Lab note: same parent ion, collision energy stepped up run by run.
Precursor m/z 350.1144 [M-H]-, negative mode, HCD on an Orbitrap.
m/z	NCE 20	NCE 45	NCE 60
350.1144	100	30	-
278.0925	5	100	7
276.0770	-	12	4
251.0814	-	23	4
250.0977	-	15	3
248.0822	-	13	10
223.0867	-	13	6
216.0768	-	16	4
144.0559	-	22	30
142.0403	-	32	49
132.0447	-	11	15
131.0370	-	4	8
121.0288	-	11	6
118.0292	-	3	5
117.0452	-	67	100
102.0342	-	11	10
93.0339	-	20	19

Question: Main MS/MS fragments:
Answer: 278.0925 C16H12N3O2-, 276.0770 C16H10N3O2-, 250.0977 C15H12N3O-, 248.0822 C15H10N3O-, 216.0768 C11H10N3O2-, 144.0559 C8H6N3-, 142.0403 C8H4N3-, 132.0447 C8H6NO-
Question: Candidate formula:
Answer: C19H17N3O4
Question: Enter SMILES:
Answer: CCOC(=O)c1nc(NCc2ccc3c(c2)OCO3)c2ccccc2n1
Question: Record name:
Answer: ETHYL 4-{[(2H-1,3-BENZODIOXOL-5-YL)METHYL]AMINO}QUINAZOLINE-2-CARBOXYLATE
